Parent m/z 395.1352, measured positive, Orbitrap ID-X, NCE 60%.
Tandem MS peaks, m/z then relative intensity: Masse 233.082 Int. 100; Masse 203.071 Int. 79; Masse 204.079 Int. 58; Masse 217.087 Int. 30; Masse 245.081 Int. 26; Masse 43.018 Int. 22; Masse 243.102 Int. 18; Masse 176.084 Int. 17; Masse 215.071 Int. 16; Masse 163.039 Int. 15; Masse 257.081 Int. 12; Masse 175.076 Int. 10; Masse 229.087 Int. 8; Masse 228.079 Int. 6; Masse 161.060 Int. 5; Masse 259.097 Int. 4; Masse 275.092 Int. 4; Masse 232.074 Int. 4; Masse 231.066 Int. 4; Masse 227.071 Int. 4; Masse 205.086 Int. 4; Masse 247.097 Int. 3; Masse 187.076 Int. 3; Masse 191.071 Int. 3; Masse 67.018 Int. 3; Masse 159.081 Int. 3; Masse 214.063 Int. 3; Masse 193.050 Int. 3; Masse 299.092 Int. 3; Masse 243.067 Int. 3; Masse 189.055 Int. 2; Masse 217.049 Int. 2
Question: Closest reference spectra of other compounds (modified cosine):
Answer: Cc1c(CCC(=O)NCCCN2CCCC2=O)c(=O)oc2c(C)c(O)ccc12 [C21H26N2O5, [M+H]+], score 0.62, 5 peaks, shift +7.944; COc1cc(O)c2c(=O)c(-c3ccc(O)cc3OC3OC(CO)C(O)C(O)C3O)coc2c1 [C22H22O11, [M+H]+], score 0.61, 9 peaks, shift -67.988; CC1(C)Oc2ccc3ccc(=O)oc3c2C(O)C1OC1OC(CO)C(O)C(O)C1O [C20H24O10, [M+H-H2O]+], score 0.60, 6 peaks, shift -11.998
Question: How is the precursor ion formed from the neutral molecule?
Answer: [M+H]+
Question: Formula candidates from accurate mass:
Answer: C10H22ClF3N8OS (+0.3 ppm), C11H20F2N10S2 (-0.7 ppm), C12H19F5N4O5 (+0.9 ppm), C23H23ClN2S (+2.2 ppm), C19H22O9 (+3.9 ppm); 79 CHNOPSFCl formulas within 5 ppm
Question: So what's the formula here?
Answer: C19H22O9
Question: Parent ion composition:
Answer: C19H23O9+
Question: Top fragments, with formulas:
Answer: 245.081 C14H13O4+, 233.082 C13H13O4+, 217.087 C13H13O3+, 204.079 C12H12O3+, 203.071 C12H11O3+
Question: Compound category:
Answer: Carbohydrates and carbohydrate conjugates
Question: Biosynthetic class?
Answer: Polyketides > Chromanes > Chromones
Question: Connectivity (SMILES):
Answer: CC(=O)Cc1cc(=O)c2c(C)cc(O)c(C3OC(CO)C(O)C(O)C3O)c2o1
Question: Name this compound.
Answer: Aloeresin B
Question: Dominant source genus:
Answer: Aloe
